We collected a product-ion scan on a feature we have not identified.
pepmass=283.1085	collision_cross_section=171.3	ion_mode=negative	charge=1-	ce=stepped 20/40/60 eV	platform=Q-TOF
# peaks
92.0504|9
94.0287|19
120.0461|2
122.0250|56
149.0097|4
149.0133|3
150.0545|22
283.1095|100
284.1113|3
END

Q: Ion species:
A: [M-H]-
Q: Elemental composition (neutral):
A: C16H16N2O3
Q: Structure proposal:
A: O=C(CNc1ccccc1)Nc1cccc2c1OCCO2
